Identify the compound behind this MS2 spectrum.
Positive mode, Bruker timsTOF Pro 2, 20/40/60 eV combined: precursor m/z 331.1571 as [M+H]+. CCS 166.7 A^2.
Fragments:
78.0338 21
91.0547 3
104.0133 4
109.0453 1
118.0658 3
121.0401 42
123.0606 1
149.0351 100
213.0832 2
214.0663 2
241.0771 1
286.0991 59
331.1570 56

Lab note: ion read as [M+H]+, so M = 331.1571 - 1.0073 = 330.1498 Da.
Of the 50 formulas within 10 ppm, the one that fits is C17H19FN4O2 (+1.9 ppm, RDBE 10).
Annotated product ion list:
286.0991 C15H13FN3O2+, loss of dimethylamine or ethylamine (C2H7N)
149.0351 C7H5N2O2+, loss of C10H15FN2
121.0401 C6H5N2O+, loss of C11H15FN2O
104.0133 C6H2NO+, loss of C11H18FN3O
78.0338 C5H4N+, loss of C12H16FN3O2
The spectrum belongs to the C17H19FN4O2 compound CN(C)Cc1ccc(CNC(=O)c2ccc(C(N)=O)nc2)cc1F.
